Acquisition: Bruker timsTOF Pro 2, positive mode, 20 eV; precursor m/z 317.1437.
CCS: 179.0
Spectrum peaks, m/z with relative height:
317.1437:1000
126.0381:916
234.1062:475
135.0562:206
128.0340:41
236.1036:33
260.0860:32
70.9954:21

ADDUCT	[M+H]+
FORMULA	C16H20N4OS
SMILES	C=CCNC(=O)c1ccc(N(C)Cc2csc(CC)n2)nc1
NAME	6-{[(2-ethyl-1,3-thiazol-4-yl)methyl](methyl)amino}-N-(prop-2-en-1-yl)pyridine-3-carboxamide
